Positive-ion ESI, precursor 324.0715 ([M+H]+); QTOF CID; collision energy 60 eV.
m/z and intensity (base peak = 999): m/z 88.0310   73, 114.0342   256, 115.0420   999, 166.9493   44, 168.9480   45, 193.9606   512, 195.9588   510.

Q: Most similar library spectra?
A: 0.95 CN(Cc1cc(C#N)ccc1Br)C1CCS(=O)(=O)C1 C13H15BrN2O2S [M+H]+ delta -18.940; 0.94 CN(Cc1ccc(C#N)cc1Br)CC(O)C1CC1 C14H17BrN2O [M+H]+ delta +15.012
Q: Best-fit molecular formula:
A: C14H18BrN3O
Q: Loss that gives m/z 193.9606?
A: C6H14N2O
Q: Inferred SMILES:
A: CCC(C)C(NCc1ccc(C#N)cc1Br)C(N)=O
